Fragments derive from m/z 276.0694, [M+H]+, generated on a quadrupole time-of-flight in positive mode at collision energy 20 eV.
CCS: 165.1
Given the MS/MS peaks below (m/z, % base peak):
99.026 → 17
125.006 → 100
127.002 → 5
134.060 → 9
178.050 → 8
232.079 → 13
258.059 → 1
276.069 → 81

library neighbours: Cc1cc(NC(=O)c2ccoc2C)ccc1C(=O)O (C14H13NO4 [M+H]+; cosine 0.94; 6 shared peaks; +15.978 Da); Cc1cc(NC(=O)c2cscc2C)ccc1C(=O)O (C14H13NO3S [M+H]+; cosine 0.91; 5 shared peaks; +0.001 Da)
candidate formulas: C9H16F3NOS2 (-1.5 ppm), C14H13NO3S (+1.9 ppm), C9H8F3N5O2 (-3.2 ppm), C9H14ClN5OS (+5.0 ppm), C11H12ClF2N3O (-5.7 ppm); 34 CHNOPSFCl formulas within 10 ppm
formula: C14H13NO3S
rdbe: 9
groups: carboxylic acid, amide, benzene ring, thiophene
smiles: Cc1ccc(C(=O)Nc2ccc(C(=O)O)c(C)c2)s1
